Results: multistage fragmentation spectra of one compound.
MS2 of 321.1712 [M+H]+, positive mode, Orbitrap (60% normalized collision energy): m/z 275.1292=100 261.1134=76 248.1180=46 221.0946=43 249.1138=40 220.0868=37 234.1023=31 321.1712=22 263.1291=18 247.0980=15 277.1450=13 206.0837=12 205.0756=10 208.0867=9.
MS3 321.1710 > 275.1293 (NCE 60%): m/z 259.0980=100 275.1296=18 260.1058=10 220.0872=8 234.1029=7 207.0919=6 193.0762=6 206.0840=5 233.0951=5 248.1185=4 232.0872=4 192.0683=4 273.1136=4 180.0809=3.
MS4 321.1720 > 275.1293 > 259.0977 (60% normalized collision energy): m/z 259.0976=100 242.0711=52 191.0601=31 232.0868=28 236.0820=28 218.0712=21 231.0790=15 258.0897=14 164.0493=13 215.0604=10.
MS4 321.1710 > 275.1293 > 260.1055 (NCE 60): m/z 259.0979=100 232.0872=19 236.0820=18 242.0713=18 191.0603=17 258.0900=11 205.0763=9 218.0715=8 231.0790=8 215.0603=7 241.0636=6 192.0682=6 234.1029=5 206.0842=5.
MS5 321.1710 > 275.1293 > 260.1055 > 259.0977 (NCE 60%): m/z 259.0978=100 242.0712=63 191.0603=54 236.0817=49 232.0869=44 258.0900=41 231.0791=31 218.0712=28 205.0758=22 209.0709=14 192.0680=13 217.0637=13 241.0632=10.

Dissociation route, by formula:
C19H21N4O+ -(C2H6O)-> C17H15N4+ -(CH4)-> C16H11N4+
C19H21N4O+ -(C2H6O)-> C17H15N4+ -(CH3)-> C16H12N4+ -(H)-> C16H11N4+
Formula	C19H20N4O
Smiles	C1COCCN1c1cc2ccccc2c(-c2ccc(NC)nc2)n1
